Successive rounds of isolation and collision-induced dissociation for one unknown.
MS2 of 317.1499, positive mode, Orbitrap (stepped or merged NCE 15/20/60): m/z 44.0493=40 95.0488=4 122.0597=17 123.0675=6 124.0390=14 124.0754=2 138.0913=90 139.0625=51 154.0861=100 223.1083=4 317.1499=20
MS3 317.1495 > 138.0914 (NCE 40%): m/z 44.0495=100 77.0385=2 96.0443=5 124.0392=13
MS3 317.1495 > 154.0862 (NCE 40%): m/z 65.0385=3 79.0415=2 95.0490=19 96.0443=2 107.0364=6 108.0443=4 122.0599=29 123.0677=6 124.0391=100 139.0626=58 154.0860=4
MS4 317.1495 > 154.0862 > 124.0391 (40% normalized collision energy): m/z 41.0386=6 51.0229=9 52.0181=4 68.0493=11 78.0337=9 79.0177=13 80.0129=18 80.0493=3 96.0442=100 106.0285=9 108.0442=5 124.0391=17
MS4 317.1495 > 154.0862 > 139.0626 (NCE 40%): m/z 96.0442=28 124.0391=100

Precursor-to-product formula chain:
C17H21N2O4+ -(C9H9NO3)-> C8H12NO+
C17H21N2O4+ -(C9H9NO2)-> C8H12NO2+ -(C2H6)-> C6H6NO2+
C17H21N2O4+ -(C9H9NO2)-> C8H12NO2+ -(CH3)-> C7H9NO2+
ADDUCT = [M+H]+
FORMULA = C17H20N2O4
SMILES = COc1ccc(NC(=O)NCCOc2ccccc2)c(OC)c1
